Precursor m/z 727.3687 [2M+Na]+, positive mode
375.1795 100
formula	C20H24N4O2
fragments	375.1795 C20H24N4NaO2+
instrument	Bruker timsTOF Pro 2
collision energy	stepped 20/40/60 eV
ccs	251.7
